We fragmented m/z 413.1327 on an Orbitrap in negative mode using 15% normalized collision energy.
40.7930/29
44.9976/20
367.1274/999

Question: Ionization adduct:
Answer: [M+HCOO]-
Question: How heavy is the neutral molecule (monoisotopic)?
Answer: 368.1348
Question: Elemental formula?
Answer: C18H19F3N2O3
Question: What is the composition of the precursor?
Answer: C19H20F3N2O5-
Question: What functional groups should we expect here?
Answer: amide, methoxy, benzene ring, pyridine, trifluoromethyl
Question: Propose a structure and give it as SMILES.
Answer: COCCn1cc(C(=O)NC(C)c2cccc(C(F)(F)F)c2)ccc1=O
